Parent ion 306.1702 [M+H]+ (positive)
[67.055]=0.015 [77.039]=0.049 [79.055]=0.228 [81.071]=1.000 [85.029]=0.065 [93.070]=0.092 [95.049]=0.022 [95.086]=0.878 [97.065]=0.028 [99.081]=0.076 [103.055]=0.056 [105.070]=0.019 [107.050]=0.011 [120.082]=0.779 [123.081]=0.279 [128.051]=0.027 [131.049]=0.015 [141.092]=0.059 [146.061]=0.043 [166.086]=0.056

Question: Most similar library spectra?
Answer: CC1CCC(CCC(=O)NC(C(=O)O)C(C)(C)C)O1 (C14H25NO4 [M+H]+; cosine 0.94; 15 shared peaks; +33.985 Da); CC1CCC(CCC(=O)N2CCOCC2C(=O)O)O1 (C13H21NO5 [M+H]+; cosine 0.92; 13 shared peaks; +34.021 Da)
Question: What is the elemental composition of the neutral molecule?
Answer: C17H23NO4
Question: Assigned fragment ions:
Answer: 123.081 C8H11O+, 120.082 C8H10N+, 95.086 C7H11+, 81.071 C6H9+, 79.055 C6H7+
Question: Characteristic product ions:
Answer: 120.082 = phenylalanine immonium; 77.039 = phenyl
Question: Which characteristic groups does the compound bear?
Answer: carboxylic acid, amide, benzene ring
Question: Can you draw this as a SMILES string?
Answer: c1ccccc1CC(NC(=O)CCC1CCC(C)O1)C(=O)O
Question: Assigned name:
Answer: (2R)-2-[3-(5-methyloxolan-2-yl)propanamido]-3-phenylpropanoic acid
Question: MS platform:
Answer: Bruker timsTOF Pro 2
Question: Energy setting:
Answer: 40 eV
Question: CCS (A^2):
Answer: 171.3
